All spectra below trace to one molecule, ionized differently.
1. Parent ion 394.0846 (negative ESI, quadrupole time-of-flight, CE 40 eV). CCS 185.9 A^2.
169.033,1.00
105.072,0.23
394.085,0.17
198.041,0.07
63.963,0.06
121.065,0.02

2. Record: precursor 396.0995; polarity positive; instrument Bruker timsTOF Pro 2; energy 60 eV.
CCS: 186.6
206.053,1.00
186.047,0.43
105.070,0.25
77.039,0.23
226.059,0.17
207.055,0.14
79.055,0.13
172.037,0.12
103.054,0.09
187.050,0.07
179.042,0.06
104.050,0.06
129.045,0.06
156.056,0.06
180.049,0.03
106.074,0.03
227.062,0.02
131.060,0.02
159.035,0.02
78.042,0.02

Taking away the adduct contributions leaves 395.0919 from 394.0846 as [M-H]-, 395.0922 from 396.0995 as [M+H]+.
FORMULA: C18H16F3N3O2S
FRAGMENTS: from the [M-H]- precursor, 169.033 C8H9O2S-; 63.963 O2S-
SMILES: Cc1ccc(C)c(S(=O)(=O)Nc2cnn(-c3ccccc3)c2C(F)(F)F)c1
NAME: 2,5-dimethyl-N-[1-phenyl-5-(trifluoromethyl)-1H-pyrazol-4-yl]benzene-1-sulfonamide
